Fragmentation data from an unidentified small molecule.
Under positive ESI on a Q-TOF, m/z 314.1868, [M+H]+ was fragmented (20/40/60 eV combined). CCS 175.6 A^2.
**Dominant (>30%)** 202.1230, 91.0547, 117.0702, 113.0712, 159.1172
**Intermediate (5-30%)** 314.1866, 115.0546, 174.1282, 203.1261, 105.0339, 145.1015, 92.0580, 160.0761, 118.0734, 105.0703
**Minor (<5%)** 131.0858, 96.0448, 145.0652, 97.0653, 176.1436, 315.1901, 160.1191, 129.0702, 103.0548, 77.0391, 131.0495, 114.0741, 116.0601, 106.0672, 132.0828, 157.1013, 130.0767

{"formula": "C18H23N3O2", "smiles": "C1C(c2ccccc2)N(C(=O)NCc2cc(C)on2)CC1(C)C"}
